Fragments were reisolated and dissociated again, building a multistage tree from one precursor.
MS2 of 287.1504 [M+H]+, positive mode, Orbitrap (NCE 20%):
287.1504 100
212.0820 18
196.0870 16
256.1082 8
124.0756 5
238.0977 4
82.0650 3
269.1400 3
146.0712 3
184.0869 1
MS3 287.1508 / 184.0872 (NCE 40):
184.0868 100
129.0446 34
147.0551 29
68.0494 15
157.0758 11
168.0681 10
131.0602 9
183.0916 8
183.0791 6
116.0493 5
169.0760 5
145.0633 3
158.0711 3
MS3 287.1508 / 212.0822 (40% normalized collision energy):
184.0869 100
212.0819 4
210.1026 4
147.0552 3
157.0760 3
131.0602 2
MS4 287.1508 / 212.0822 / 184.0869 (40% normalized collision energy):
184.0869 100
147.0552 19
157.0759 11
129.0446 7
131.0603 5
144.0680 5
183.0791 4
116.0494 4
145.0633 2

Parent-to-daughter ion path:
C15H19N4O2+, minus C4H9NO2 gives C11H10N3+
C15H19N4O2+, minus C3H9NO gives C12H10N3O+, minus CO gives C11H10N3+
- what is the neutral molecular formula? C15H18N4O2
- Which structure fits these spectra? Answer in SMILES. CNC(=O)CC1CN(c2ncc3ccccc3n2)CC1O
- Identified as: rac-2-[(3R,4S)-4-hydroxy-1-(quinazolin-2-yl)pyrrolidin-3-yl]-N-methylacetamide
